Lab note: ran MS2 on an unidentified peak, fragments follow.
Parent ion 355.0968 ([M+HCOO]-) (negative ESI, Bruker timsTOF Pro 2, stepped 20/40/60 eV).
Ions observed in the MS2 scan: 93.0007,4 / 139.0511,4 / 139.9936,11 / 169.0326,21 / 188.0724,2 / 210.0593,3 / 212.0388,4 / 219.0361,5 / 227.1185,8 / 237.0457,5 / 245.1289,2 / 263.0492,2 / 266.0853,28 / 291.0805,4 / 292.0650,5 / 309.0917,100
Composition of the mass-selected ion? C15H19N2O6S-. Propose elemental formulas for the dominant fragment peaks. 309.0917 C14H17N2O4S-, 266.0853 C13H16NO3S-, 169.0326 C8H9O2S-. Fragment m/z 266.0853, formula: C13H16NO3S-. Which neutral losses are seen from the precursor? CH2O2 (formic acid from the adduct) to 309.0917. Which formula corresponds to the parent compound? C14H18N2O4S. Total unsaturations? 7. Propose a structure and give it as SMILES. CCS(=O)(=O)c1ccc(C(=O)N2CCCC2C(N)=O)cc1.
